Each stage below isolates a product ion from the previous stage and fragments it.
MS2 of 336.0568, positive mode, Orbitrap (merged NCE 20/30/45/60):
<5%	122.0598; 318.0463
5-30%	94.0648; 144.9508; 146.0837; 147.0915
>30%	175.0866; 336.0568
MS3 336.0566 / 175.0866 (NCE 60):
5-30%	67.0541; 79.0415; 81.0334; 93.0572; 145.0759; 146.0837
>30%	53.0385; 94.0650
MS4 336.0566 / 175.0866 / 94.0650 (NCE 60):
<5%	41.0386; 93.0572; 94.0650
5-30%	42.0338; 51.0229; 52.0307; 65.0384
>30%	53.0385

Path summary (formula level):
C15H15ClN3O2S+, minus C5H4ClNOS gives C10H11N2O+, minus C4H3NO gives C6H8N+
{"adduct": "[M+H]+", "formula": "C15H14ClN3O2S", "smiles": "Cn1cc(-c2ccco2)nc1CCNC(=O)c1ccc(Cl)s1"}
